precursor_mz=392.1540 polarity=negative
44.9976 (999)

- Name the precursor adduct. [M+HCOO]-
- Formula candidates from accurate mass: C19H25NO3S (+0.8 ppm), C16H26FNO4S (-2.5 ppm), C9H26FN7O2S2 (-4.5 ppm), C14H25F4NO2S (+4.6 ppm); 25 CHNOPSFCl formulas within 5 ppm
- Proposed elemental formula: C19H25NO3S
- Structure, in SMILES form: COc1ccc(CCC(=O)NCCC(CCO)c2cccs2)cc1
- Instrument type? Orbitrap ID-X
- Which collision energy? NCE 20
